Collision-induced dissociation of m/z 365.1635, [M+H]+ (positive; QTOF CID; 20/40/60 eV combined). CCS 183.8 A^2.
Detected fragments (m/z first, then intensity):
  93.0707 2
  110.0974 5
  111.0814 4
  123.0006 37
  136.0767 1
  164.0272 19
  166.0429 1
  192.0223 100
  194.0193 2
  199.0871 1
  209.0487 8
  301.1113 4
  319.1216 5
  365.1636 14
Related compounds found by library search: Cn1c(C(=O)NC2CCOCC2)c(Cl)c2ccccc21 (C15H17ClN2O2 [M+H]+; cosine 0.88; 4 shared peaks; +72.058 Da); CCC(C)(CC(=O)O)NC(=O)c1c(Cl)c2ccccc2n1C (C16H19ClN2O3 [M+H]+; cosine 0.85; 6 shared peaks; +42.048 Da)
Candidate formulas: C19H25ClN2O3 (+2.3 ppm), C25H20N2O (-3.7 ppm), C14H26Cl2N6O (+4.7 ppm), C13H20N10OS (+5.5 ppm), C14H25ClF4N2O2 (+5.9 ppm); 80 CHNOPSFCl formulas within 10 ppm
Which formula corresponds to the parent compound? C19H25ClN2O3
Fragment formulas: 319.1216 C17H20ClN2O2+, 301.1113 C17H18ClN2O+, 209.0487 C10H10ClN2O+, 192.0223 C10H7ClNO+, 164.0272 C9H7ClN+, 111.0814 C7H11O+, 110.0974 C7H12N+
Notes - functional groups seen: amide; alcohol; benzene ring; indole; aryl chloride
Tentative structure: CCOC1CC(CO)(NC(=O)c2c(Cl)c3ccccc3n2C)C1(C)C
Exam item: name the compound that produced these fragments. 3-chloro-N-[3-ethoxy-1-(hydroxymethyl)-2,2-dimethylcyclobutyl]-1-methyl-1H-indole-2-carboxamide
